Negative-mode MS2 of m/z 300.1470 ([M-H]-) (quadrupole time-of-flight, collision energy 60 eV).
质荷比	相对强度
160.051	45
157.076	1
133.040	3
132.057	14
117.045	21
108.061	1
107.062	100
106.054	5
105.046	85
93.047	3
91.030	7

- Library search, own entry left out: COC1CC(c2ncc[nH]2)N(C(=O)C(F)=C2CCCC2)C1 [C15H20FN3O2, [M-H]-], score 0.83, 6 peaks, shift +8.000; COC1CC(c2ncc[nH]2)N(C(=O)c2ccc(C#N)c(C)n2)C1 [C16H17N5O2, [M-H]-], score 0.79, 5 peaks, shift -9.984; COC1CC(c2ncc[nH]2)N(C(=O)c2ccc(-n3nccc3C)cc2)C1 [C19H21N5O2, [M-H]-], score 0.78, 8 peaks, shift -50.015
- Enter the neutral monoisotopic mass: 301.1539
- Chemical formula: C15H19N5O2
- Top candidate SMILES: COC1CC(c2ncc[nH]2)N(C(=O)c2cnc(C)nc2C)C1
- Name: 5-[(2S,4R)-2-(1H-imidazol-2-yl)-4-methoxypyrrolidine-1-carbonyl]-2,4-dimethylpyrimidine
